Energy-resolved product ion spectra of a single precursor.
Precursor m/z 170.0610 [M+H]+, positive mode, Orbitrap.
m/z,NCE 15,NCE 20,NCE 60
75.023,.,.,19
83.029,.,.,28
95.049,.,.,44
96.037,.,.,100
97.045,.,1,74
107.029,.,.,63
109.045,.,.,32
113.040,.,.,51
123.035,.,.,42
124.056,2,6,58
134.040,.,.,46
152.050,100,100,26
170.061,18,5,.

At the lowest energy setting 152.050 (C8H7FNO+) is the base peak; at the highest, 96.037 (C6H5F+) is.
FRAGMENTS: 152.050 C8H7FNO+; 134.040 C8H5FN+; 124.056 C7H7FN+; 113.040 C6H6FO+; 109.045 C7H6F+; 107.029 C7H4F+; 97.045 C6H6F+; 96.037 C6H5F+
FORMULA: C8H8FNO2
SMILES: OC(=O)c1cc(F)ccc1NC
